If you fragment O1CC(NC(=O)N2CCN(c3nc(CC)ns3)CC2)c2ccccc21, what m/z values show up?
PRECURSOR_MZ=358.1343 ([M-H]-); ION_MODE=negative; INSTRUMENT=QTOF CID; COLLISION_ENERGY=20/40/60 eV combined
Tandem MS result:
       M/Z  Rel. Int.        Ion
--------------------------------
  197.0883        100  C8H13N4S-
  110.0705         31    C5H8N3-
  197.0839         26
  192.0513          2
   94.0599          2
Collision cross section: 202.8
